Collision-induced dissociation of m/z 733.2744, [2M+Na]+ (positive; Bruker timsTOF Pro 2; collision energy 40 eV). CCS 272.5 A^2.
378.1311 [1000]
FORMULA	C20H21NO5
FRAGMENTS	378.1311 C20H21NNaO5+
